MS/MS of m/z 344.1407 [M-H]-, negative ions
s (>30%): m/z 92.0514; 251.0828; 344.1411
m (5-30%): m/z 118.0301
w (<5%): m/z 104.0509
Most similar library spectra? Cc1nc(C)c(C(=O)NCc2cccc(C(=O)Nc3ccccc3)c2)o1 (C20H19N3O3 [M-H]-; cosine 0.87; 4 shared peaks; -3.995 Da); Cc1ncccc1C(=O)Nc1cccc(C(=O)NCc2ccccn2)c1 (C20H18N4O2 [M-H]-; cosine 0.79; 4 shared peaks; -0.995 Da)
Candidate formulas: C10H24FN5O5S (-0.7 ppm), C21H19N3O2 (+0.7 ppm), C15H25Cl2N5 (-2.1 ppm), C12H26F2N3O2PS (+8.2 ppm); 59 CHNOPSFCl formulas within 10 ppm
Formula: C21H19N3O2
Can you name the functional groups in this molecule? amide, benzene ring, pyridine
Structure, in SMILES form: O=C(Cc1cccnc1)Nc1cccc(C(=O)NCc2ccccc2)c1
Instrument: Bruker timsTOF Pro 2
Energy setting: 20/40/60 eV combined
CCS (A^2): 194.3
